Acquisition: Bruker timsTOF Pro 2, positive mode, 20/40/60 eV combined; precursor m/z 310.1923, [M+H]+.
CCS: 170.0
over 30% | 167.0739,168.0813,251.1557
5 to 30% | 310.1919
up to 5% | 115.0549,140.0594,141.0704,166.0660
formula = C19H23N3O
groups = amide, tertiary amine, benzene ring, pyridine, piperidine
name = N-methyl-1-{[3-(pyridin-2-yl)phenyl]methyl}piperidine-2-carboxamide
smiles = CNC(=O)C1CCCCN1Cc1cccc(-c2ccccn2)c1
